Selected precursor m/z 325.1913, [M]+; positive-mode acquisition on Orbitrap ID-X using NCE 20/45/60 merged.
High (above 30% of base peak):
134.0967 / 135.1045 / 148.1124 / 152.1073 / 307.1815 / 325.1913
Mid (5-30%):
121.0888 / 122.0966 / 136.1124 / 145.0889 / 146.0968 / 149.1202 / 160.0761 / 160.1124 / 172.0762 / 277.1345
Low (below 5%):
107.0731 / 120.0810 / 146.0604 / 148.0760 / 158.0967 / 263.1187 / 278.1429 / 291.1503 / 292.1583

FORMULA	C20H25N2O2+
FRAGMENTS	307.1815 C20H23N2O+; 160.1124 C11H14N+; 152.1073 C9H14NO+; 149.1202 C10H15N+; 148.1124 C10H14N+; 136.1124 C9H14N+; 135.1045 C9H13N+; 134.0967 C9H12N+
NP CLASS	Alkaloids; Tryptophan alkaloids; Corynanthe type
GROUPS	phenol, alcohol, quaternary ammonium, benzene ring, indole, piperidine
SMILES	CC=C1C[N+]2(C)C3CC1C(CO)C2Cc1c3[nH]c2ccc(O)cc12
NAME	Spegatrine
MAIN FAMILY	Apocynaceae
